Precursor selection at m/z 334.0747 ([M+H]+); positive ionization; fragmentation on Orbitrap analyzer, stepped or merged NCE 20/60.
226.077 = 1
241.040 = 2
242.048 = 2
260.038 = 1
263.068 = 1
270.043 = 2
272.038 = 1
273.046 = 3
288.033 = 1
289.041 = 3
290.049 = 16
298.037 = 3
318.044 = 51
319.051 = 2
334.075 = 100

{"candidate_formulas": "C10H14F3NO8 (+0.8 ppm), C16H13ClFN3O2 (-1.8 ppm), C17H8FN5O2 (+3.7 ppm), C9H9F6N5O2 (+4.1 ppm), C11H15F4NO4S (+4.9 ppm); 39 CHNOPSFCl formulas within 5 ppm", "formula": "C16H13ClFN3O2", "fragments": "318.044 C15H10ClFN3O2+, 290.049 C14H10ClFN3O+", "smiles": "COc1cc2ncnc(Nc3ccc(Cl)cc3F)c2cc1OC"}
